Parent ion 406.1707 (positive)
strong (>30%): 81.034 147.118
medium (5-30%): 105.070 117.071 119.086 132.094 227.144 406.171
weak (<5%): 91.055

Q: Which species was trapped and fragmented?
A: [M+H]+
Q: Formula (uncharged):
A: C22H23N5OS
Q: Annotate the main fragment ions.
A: 147.118 C11H15+, 132.094 C10H12+, 119.086 C9H11+, 117.071 C9H9+, 81.034 C5H5O+
Q: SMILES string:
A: CC(C)(C)c1ccc(CSc2nnc(-c3cnccn3)n2Cc2ccco2)cc1
Q: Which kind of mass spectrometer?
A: Bruker timsTOF Pro 2
Q: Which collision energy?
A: 20/40/60 eV combined
Q: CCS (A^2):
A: 196.9
